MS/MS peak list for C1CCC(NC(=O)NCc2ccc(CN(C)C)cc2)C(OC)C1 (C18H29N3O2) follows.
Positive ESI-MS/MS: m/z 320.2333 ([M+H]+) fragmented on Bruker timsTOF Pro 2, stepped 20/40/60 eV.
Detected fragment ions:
strong, 30-100%	81.0702 [C6H9+]; 98.0968 [C6H12N+]; 130.1232 [C7H16NO+]; 146.0607 [C9H8NO+]; 191.1185 [C11H15N2O+]; 275.1760 [C16H23N2O2+]; 320.2346 [C18H30N3O2+]
medium, 5-30%	148.1127 [C10H14N+]
